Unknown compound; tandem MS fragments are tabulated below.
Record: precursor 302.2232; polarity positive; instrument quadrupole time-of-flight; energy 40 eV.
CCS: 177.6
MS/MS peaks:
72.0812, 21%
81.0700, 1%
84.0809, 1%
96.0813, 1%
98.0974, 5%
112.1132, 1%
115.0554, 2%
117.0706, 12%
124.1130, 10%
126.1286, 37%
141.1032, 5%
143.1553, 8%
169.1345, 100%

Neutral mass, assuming [M+H]+: 302.2232 - 1.0073 = 301.2159 Da.
Candidates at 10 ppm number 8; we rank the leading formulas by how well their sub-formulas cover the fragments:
C18H27N3O +1.7 ppm, 99%
C15H28FN3O2 -2.1 ppm, 92%
C15H31N3OS -9.5 ppm, 92%
Top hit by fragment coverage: C18H27N3O [+1.7 ppm, RDBE 7]
Product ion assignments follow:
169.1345 C9H17N2O+, loss of C9H11N
143.1553 C8H19N2+, loss of C10H9NO
141.1032 C7H13N2O+, loss of C11H15N
126.1286 C8H16N+, loss of C10H12N2O
124.1130 C8H14N+, loss of C10H14N2O
117.0706 C9H9+, loss of C9H19N3O
72.0812 C4H10N+, loss of C14H18N2O
For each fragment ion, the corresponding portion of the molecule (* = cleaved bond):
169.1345 *C(=O)NCC1CCCN(CC)C1
143.1553 *NCC1CCCN(CC)C1
141.1032 *C(=O)NCC1CCCN(*)C1
126.1286 *CC1CCCN(CC)C1
Structure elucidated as C1C(CNC(=O)NC2Cc3ccccc3C2)CCCN1CC; its formula is C18H27N3O.
